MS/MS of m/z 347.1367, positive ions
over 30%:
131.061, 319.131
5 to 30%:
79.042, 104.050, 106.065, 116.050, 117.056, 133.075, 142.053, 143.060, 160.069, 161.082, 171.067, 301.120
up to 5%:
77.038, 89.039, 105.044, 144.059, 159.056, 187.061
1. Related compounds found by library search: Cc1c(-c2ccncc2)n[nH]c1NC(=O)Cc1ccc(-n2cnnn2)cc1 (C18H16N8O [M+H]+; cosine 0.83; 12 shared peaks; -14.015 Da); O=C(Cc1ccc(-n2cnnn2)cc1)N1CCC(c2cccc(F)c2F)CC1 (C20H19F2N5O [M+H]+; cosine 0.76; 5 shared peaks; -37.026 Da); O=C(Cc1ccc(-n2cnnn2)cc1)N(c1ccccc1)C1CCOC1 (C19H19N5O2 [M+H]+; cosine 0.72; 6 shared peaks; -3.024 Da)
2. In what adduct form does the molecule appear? [M+H]+
3. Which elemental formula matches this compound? C17H14N8O
4. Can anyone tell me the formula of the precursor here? C17H15N8O+
5. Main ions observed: 171.067 C9H7N4+; 161.082 C8H9N4+; 104.050 C7H6N+
6. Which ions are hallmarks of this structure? 77.038 = phenyl
7. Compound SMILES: O=C(Cc1ccc(-n2cnnn2)cc1)Nc1cc(-c2ccncc2)n[nH]1
8. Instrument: Bruker timsTOF Pro 2
9. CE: 20/40/60 eV combined
10. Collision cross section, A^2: 196.7
